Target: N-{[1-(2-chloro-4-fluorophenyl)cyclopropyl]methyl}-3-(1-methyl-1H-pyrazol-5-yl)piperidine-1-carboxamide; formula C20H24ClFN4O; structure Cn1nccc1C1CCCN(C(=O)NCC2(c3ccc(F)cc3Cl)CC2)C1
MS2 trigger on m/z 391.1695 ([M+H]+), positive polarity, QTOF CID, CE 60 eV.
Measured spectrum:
DOMINANT, above 30% of base peak | 95.061 [C5H7N2+] 143.006 [C7H5ClF+] 148.068 [C10H9F+]
INTERMEDIATE, 5-30% | 70.066 [C4H8N+] 97.076 [C5H9N2+] 109.076 [C6H9N2+] 120.037 [C8H5F+] 121.076 [C7H9N2+] 123.055 [C6H7N2O+] 123.093 133.045 [C9H6F+] 135.092 [C8H11N2+] 137.108 [C8H13N2+] 147.060 [C10H8F+] 155.006 [C8H5ClF+] 192.113 [C10H14N3O+]
Ion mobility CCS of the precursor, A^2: 187.2
